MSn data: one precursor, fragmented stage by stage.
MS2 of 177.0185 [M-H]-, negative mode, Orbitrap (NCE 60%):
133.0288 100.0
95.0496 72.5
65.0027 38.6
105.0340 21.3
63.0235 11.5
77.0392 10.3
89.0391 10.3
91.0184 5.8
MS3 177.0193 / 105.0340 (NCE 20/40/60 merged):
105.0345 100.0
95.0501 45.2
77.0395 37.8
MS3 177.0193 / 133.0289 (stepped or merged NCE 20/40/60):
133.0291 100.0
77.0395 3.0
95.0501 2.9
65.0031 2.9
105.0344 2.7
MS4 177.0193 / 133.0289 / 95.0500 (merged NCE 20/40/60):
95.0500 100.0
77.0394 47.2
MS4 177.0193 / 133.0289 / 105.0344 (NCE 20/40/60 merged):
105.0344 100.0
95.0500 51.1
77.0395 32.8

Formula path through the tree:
C9H5O4-, minus C2O3 gives C7H5O-
C9H5O4-, minus CO2 gives C8H5O2-, minus CO gives C7H5O-
Q: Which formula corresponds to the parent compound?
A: C9H6O4
Q: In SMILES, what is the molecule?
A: O=C(O)c1coc2cccc(O)c12
Q: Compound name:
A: 4-hydroxybenzofuran-3-carboxylic Acid
